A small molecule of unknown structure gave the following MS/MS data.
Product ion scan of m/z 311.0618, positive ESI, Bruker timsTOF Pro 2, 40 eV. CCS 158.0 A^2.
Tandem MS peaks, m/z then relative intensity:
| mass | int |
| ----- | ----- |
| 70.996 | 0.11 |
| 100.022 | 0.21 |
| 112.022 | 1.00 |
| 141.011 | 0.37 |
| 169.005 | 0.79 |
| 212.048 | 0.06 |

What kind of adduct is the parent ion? [M+H]+
Determine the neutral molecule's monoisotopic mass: 310.0543
PRECURSOR_FORMULA: C14H16ClN2O2S+
Based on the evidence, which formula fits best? C14H15ClN2O2S
Structural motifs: carboxylic acid, tertiary amine, benzene ring, thiazole, aryl chloride
Please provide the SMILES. s1c(CN(C)Cc2ccc(C(=O)O)c(Cl)c2)cnc1C
